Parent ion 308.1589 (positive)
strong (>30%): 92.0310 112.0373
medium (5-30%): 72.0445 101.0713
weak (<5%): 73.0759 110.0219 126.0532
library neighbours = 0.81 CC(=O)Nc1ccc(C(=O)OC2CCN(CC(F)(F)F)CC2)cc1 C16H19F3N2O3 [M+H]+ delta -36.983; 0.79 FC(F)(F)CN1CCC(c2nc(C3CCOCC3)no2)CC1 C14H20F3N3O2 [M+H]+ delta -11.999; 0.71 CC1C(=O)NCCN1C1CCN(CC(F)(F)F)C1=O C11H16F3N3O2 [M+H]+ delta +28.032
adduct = [M+H]+
formula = C13H20F3N3O2
fragments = 112.0373 C3H5F3N+, 101.0713 C4H9N2O+, 92.0310 C3H4F2N+, 72.0445 C3H6NO+
rdbe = 4
smiles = C(F)(F)(F)CN(CC(=O)N1CCNC(=O)C1)CC1CCC1
instrument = Bruker timsTOF Pro 2
collision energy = 60 eV
ccs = 169.3
